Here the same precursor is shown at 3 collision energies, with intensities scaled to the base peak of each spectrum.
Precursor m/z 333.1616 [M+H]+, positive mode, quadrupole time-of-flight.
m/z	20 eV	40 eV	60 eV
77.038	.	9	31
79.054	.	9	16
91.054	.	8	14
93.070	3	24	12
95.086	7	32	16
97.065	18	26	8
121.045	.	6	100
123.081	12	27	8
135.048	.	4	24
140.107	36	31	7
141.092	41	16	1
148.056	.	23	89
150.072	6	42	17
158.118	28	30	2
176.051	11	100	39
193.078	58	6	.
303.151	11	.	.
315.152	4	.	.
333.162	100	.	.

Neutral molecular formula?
C18H21FN2O3
Proposed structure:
Cc1ccc(F)c2[nH]c(C(=O)NC3CCOC34CCOCC4)cc12
